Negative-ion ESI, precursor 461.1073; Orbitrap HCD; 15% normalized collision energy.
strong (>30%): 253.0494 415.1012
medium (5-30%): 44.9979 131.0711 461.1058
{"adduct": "[M+HCOO]-", "candidate_formulas": "C11H23F3N2O9S (+3.5 ppm), C21H20O9 (-3.9 ppm), C12H17ClN10O5 (+4.6 ppm); 117 CHNOPSFCl formulas within 5 ppm", "formula": "C21H20O9", "class": "Isoflavonoid O-glycosides", "smiles": "O=c1c(-c2ccc(O)cc2)coc2cc(OC3OC(CO)C(O)C(O)C3O)ccc12", "name": "Daidzin", "reported_from": "Glycine max, Pueraria montana, Trifolium pratense, Pueraria tuberosa and 25 more"}
